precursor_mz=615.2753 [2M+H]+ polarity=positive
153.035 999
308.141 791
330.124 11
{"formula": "C15H18FN3O3", "precursor_ion": "C30H37F2N6O6+", "smiles": "COc1ccc(C(=O)N2CCC3C(C2)NC(=O)N3C)c(F)c1", "instrument": "Bruker timsTOF Pro 2", "collision_energy": "40 eV", "ccs": "240.0"}
